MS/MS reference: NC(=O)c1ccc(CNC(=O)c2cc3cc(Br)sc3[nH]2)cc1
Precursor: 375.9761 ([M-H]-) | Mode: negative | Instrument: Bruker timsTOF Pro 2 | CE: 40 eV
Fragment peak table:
# +++, over 30%
78.918 [Br-], 199.918 [C6H3BrNS-]
# ++, 5 to 30%
118.983 [C6HNS-], 120.044 [C7H6NO-], 175.052 [C9H7N2O2-], 375.979 [C15H11BrN3O2S-]
Ion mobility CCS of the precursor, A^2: 198.5
